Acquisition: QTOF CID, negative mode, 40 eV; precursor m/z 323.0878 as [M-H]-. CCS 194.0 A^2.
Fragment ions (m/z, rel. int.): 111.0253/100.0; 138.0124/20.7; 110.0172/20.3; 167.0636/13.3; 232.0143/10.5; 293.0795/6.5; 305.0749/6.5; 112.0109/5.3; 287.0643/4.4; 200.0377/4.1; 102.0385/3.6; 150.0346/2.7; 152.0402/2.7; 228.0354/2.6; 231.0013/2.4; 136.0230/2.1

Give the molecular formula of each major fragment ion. 305.0749 C15H14FN2O2S-, 287.0643 C15H12FN2OS-, 138.0124 C7H3FO2-, 111.0253 C6H4FO-, 110.0172 C6H3FO-. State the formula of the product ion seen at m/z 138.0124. C7H3FO2-. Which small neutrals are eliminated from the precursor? H2O (water) to 305.0749; H4O2 (two waters) to 287.0643. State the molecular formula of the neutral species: C15H17FN2O3S. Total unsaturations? 8. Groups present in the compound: amide; phenol; alcohol; benzene ring; thiazole; aryl fluoride. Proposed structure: CC(C)c1nc(C(CO)NC(=O)c2ccc(O)c(F)c2)cs1.
